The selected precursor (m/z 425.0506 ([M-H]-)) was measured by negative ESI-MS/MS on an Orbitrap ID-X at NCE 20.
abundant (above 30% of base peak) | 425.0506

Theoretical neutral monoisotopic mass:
426.0579
Predicted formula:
C21H19BrN2O3
